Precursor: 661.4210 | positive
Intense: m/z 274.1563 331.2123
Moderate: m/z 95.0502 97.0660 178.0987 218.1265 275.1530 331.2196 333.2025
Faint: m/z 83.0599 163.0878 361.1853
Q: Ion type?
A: [2M+H]+
Q: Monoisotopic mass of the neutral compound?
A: 330.2056
Q: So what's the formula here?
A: C18H26N4O2
Q: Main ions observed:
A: 331.2123 C18H27N4O2+; 274.1563 C15H20N3O2+; 178.0987 C9H12N3O+; 97.0660 C6H9O+; 95.0502 C6H7O+
Q: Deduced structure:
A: n1(C)ccnc1C1C(NCC2=CCCOC2)CCC(=O)N1C1CC1
Q: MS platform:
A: Bruker timsTOF Pro 2
Q: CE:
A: 40 eV
